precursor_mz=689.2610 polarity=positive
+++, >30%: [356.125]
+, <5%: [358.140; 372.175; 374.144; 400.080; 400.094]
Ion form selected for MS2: [2M+Na]+
Suggest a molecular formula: C16H19F4NO2
Degrees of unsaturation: 6
MS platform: Bruker timsTOF Pro 2
CE: 40 eV
CCS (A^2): 253.9
